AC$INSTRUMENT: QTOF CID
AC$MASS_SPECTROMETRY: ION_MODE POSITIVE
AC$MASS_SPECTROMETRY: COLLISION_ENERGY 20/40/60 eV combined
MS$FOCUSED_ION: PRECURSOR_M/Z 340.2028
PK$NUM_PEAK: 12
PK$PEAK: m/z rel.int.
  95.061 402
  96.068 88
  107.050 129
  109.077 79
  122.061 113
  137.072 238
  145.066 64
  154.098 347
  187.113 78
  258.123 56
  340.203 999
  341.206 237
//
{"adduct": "[M+H]+", "formula": "C20H25N3O2", "fragments": "187.113 C13H15O+, 154.098 C7H12N3O+, 145.066 C10H9O+, 137.072 C7H9N2O+, 122.061 C7H8NO+, 109.077 C6H9N2+, 107.050 C7H7O+, 95.061 C5H7N2+", "groups": "amide, benzene ring, imidazole", "smiles": "c1ccc2c(c1)OC1(CCCC1)CC2NC(=O)CCc1cncn1C"}
